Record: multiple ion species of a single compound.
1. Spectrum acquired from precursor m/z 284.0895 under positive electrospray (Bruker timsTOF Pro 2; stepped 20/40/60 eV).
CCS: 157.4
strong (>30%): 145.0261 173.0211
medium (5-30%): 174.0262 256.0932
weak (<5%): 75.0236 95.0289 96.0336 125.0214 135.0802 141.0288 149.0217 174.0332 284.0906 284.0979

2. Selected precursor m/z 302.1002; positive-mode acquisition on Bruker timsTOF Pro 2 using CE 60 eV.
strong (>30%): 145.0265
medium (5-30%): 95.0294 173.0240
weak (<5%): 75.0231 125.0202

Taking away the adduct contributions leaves 301.0928 from 284.0895 as [M+H-H2O]+; 301.0929 from 302.1002 as [M+H]+.
FORMULA	C14H14F3NO3
FRAGMENTS	from the [M+H-H2O]+ precursor, 256.0932 C13H13F3NO+, 173.0211 C8H4F3O+, 145.0261 C7H4F3+
SMILES	O=C(O)C1CCCN(C(=O)c2ccc(C(F)(F)F)cc2)C1
